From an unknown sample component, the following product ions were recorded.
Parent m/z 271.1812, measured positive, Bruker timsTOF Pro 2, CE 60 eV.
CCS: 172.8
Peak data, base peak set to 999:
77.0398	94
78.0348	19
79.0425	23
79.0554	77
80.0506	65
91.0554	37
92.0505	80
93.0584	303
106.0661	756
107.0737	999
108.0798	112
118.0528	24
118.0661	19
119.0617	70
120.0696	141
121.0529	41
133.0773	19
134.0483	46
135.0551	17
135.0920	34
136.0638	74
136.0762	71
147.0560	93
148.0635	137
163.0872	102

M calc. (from [M+H]+): 271.1812 - 1.0073 = 270.1739 Da
Got 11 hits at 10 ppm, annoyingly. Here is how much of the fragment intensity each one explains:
C14H23FN2O2 -1.6 ppm, 84%
C17H22N2O +2.6 ppm, 97%
C10H19FN8 +8.3 ppm, 83%
Top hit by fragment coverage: C17H22N2O [+2.6 ppm, RDBE 8]
Going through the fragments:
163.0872 C9H11N2O+, loss of C8H12
148.0635 C8H8N2O+, loss of C9H15
120.0696 C7H8N2+, loss of C10H15O
107.0737 C7H9N+, loss of C10H14NO
106.0661 C7H8N+, loss of C10H15NO
93.0584 C6H7N+, loss of C11H16NO
77.0398 C6H5+, loss of C11H18N2O
Fragment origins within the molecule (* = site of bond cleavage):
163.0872 *CN(*)C(=O)c1cncc(CC)c1
148.0635 *N(*)C(=O)c1cncc(CC)c1
107.0737 *c1cncc(CC)c1
106.0661 *c1cncc(CC)c1
The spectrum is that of 1-cyclopropyl-2-(5-ethylpyridine-3-carbonyl)-2-azaspiro[3.3]heptane, C17H22N2O, SMILES CCc1cncc(C(=O)N2CC3(CCC3)C2C2CC2)c1.
Positional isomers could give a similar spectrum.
